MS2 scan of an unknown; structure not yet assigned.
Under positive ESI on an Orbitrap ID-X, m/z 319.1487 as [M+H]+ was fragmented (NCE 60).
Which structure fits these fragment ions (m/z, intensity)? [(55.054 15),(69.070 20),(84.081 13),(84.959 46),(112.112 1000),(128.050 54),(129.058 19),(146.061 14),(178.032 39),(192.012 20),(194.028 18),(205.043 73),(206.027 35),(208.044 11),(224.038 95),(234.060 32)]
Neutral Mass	318.1402
Precursor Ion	C17H23N2O2S+
Fragments	234.060 C12H12NO2S+, 206.027 C10H8NO2S+, 205.043 C10H9N2OS+, 178.032 C9H8NOS+, 128.050 C9H6N+, 112.112 C7H14N+
Neutral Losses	C5H11N (piperidine) to 234.060
Formula	C17H22N2O2S
Rdbe	8
Groups	tertiary amine, benzene ring, pyridine, piperidine
Smiles	CC(CS(=O)(=O)c1cccc2cccnc12)N1CCCCC1
